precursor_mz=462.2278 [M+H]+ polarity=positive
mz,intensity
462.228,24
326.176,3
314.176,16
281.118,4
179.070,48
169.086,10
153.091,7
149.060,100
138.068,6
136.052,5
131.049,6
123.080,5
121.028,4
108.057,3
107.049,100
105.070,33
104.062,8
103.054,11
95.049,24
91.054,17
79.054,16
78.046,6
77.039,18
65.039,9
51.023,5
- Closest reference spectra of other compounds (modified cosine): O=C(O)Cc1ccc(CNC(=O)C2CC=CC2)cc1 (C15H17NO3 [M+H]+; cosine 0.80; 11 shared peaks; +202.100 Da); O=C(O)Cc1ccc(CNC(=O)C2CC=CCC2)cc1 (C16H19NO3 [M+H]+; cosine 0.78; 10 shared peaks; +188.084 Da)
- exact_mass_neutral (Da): 461.2202
- Determine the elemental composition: C28H31NO5
- Hallmark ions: 91.054 = benzyl/tropylium, 77.039 = phenyl
- SMILES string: C(CCc1ccccc1)N(Cc1ccc(CC(=O)O)cc1)C(=O)c1cc(OC)c(C)c(OC)c1
- Instrument: Orbitrap ID-X, MSn scans merged into one pseudo-MS2
- Collision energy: stepped or merged NCE 20/30/40/60
